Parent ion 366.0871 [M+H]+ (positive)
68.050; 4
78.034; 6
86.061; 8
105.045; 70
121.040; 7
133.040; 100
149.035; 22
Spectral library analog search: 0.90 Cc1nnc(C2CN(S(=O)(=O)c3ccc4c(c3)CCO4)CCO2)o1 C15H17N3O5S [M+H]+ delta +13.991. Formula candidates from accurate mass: C11H17Cl2F4N5 (+0.3 ppm), C14H15N5O5S (+1.2 ppm), C11H13F6N3O4 (-3.3 ppm), C20H8FN7 (-7.4 ppm), C10H25ClN3O3PS2 (+9.5 ppm); 126 CHNOPSFCl formulas within 10 ppm. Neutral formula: C14H15N5O5S. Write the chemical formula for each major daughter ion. 149.035 C7H5N2O2+; 133.040 C7H5N2O+; 121.040 C6H5N2O+; 105.045 C6H5N2+; 86.061 C4H8NO+; 68.050 C4H6N+. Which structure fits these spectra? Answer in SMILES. Cc1noc(C2CC(O)CN2S(=O)(=O)c2ccc3[nH]c(=O)[nH]c3c2)n1. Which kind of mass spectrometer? Bruker timsTOF Pro 2. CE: 60 eV. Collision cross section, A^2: 183.5.
